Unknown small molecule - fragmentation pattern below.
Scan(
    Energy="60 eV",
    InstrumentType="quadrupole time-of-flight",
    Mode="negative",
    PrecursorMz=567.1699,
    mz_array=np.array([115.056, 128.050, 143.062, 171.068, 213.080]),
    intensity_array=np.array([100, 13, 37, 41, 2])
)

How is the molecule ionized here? [2M-H]-. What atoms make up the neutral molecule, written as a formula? C12H11F3N4O. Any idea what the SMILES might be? C(=Cc1ccccc1)c1nnnn1CC(O)C(F)(F)F. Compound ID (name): 1,1,1-trifluoro-3-[5-(2-phenylethenyl)-1H-1,2,3,4-tetrazol-1-yl]propan-2-ol.
